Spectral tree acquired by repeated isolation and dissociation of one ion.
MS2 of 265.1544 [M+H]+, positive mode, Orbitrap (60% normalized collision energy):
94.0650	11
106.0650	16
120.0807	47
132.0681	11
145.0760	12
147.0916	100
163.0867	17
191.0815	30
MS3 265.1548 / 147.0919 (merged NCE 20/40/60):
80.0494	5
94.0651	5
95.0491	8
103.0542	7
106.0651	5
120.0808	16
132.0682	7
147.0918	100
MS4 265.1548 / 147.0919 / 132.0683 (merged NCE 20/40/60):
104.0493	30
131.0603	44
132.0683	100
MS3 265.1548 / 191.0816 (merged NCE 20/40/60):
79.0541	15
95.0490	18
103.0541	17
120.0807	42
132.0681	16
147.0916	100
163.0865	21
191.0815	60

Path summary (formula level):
C14H21N2O3+, minus C5H10O3 gives C9H11N2+, minus CH3 gives C8H8N2+
C14H21N2O3+, minus C4H10O gives C10H11N2O2+
Q: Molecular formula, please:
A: C14H20N2O3
Q: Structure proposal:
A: CC(C)(C)OC(=O)N1CCc2nc(CO)ccc2C1
